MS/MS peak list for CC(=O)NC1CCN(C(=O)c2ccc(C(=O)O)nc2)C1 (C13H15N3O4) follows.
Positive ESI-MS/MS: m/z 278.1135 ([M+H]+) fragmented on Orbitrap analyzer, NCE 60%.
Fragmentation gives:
m/z,intensidade
41.0385,3
42.0337,5
43.0177,8
51.0227,3
56.0493,6
68.0492,6
70.0648,71
71.0489,27
78.0335,40
83.0601,13
84.0441,12
85.0394,27
96.0441,43
106.0285,35
112.0755,4
113.0707,52
114.0548,8
140.0341,6
150.0186,7
155.0814,100
